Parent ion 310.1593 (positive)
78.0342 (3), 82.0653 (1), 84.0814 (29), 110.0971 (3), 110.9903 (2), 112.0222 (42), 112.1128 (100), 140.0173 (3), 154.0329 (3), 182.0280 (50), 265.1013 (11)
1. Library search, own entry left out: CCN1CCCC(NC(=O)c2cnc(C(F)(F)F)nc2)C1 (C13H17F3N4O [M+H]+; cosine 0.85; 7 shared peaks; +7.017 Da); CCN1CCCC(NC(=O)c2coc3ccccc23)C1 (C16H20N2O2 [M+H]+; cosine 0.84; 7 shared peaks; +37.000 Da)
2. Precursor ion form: [M+H]+
3. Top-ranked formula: C15H23N3O2S
4. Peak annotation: 265.1013 C13H17N2O2S+; 182.0280 C8H8NO2S+; 112.1128 C7H14N+; 112.0222 C5H6NS+; 110.0971 C7H12N+; 84.0814 C5H10N+; 78.0342 C5H4N+
5. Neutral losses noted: C2H7N (dimethylamine or ethylamine) to 265.1013
6. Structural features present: amide; tertiary amine; piperidine; thiophene
7. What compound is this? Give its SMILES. C(C)N1CCCC(NC(=O)c2ccc(CNC(C)=O)s2)C1
8. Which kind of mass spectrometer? Bruker timsTOF Pro 2
9. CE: 40 eV
10. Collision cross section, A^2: 178.2
